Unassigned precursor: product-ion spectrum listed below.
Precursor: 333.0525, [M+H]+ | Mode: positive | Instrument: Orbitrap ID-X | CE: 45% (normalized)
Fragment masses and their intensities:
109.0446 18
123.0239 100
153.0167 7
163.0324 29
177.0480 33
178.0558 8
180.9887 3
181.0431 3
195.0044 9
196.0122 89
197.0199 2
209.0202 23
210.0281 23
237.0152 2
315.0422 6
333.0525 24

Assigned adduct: [M+H]+. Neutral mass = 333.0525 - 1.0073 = 332.0452 Da.
Of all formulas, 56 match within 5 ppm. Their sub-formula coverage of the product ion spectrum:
C16H13FN2OS2 -0.3 ppm, 100%
C15H15ClF2O2S +0.9 ppm, 100%
C13H11F3N2O3S +2.9 ppm, 98%
C10H10ClF5N4O -3.3 ppm, 94%
C13H14F2N2O2S2 -3.8 ppm, 99%
C16H13FN2OS2 and C15H15ClF2O2S explain the fragments about equally well. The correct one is C16H13FN2OS2 (-0.3 ppm, RDBE 11).
Product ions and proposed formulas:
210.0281 C9H10N2S2+, loss of C7H4FO
209.0202 C9H9N2S2+, loss of C7H5FO
196.0122 C8H8N2S2+, loss of C8H6FO
195.0044 C8H7N2S2+, loss of C8H7FO
163.0324 C8H7N2S+, loss of C8H7FOS
123.0239 C7H4FO+, loss of C9H10N2S2
109.0446 C7H6F+, loss of C9H8N2OS2; fluorobenzyl
Matched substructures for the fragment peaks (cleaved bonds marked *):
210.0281 *CSc1ncnc2sc(C)c(C)c12
209.0202 *CSc1ncnc2sc(C)c(C)c12
196.0122 *Sc1ncnc2sc(C)c(C)c12
195.0044 *Sc1ncnc2sc(C)c(C)c12
The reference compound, Cc1sc2ncnc(SCC(=O)c3ccccc3F)c2c1C, has the formula C16H13FN2OS2.
